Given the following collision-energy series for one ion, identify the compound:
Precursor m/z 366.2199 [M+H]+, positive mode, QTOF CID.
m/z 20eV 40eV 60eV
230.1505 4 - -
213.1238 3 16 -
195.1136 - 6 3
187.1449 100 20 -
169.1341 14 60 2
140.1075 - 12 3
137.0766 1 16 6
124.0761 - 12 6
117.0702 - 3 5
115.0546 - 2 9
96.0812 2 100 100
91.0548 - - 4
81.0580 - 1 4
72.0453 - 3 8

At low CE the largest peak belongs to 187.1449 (C9H19N2O2+); by high CE, 96.0812 (C6H10N+) is largest.
formula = C19H28FN3O3
smiles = Cc1ccc(C(C)NC(=O)N2CCCC(O)(CC(=O)N(C)C)C2)cc1F
